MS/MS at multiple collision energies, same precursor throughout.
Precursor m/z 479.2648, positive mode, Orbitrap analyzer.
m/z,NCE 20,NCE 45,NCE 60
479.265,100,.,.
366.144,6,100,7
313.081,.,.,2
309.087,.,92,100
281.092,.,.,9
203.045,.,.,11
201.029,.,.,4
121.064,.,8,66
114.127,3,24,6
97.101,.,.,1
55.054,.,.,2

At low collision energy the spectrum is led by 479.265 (C27H35N4O4+); at high energy, 309.087 (C17H13N2O4+) takes over.
{"adduct": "[M+H]+", "formula": "C27H34N4O4", "smiles": "CCC1CCCCN1CCCNC(=O)c1ccc2c(=O)n(Cc3ccc(OC)cc3)c(=O)[nH]c2c1"}
